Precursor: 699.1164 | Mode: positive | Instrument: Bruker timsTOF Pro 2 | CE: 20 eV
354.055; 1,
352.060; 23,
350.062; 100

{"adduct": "[2M+H]+", "neutral_mass": "349.0539", "formula": "C17H16ClNO3S", "rdbe": "10"}
